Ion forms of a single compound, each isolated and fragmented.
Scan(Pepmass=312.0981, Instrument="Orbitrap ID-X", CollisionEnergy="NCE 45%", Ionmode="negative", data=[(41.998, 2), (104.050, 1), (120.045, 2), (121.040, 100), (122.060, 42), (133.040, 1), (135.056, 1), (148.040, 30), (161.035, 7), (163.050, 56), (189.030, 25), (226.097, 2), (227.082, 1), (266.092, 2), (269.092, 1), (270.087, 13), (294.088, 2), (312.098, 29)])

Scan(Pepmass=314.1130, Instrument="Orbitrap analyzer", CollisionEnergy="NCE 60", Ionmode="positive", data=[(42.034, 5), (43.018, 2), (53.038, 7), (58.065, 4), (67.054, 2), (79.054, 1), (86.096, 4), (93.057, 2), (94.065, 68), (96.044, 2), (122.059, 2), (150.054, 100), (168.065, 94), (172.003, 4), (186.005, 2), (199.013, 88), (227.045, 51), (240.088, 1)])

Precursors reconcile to 313.1054 from 312.0981 as [M-H]-, 313.1057 from 314.1130 as [M+H]+.
Question: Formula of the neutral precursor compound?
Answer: C16H15N3O4
Question: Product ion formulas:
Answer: from the [M-H]- precursor, 189.030 C9H5N2O3-, 163.050 C8H7N2O2-, 148.040 C8H6NO2-, 122.060 C7H8NO-, 121.040 C6H5N2O-
Question: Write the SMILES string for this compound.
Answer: Cc1cc(C)c(C(=O)Nc2ccc3c(c2)NC(=O)CO3)c(=O)[nH]1
